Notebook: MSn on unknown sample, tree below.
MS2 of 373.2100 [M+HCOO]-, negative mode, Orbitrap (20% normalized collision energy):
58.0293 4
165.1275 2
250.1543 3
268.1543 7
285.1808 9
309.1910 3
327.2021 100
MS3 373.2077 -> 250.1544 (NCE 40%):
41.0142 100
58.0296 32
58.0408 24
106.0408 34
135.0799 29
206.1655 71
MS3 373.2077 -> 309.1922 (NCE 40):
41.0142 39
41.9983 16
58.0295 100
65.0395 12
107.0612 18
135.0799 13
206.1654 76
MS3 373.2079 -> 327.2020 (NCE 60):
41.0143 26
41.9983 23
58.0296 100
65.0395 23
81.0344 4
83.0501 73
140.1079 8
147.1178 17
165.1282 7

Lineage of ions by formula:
C16H29N4O6- -(C3H9NO4)-> C13H20N3O2-
C16H29N4O6- -(CH4O3)-> C15H25N4O3-
C16H29N4O6- -(CH2O2)-> C15H27N4O4-
Formula: C15H28N4O4
Class: Amino acids, peptides, and analogues
Smiles: C1C(N=C(N)N)C(C(NC(C)=O)C(CC)CC)C(O)C1C(=O)O
Name: Peramivir
